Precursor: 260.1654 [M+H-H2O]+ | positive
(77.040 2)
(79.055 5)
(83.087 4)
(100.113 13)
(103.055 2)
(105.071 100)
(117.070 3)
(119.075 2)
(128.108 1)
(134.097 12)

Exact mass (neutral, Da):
277.1678
Candidate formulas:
C13H24FNO4 (-0.9 ppm), C16H23NO3 (+3.2 ppm), C11H24ClN5O (+6.3 ppm), C13H27NO3S (-8.9 ppm), C11H21F2N5O (-9.8 ppm); 10 CHNOPSFCl formulas within 10 ppm
State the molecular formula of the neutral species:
C16H23NO3
Precursor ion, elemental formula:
C16H22NO2+
Compound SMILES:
CCC(CC)(CNC(=O)Cc1ccc(C)cc1)C(=O)O
MS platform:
Bruker timsTOF Pro 2
CE:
40 eV
CCS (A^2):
164.9
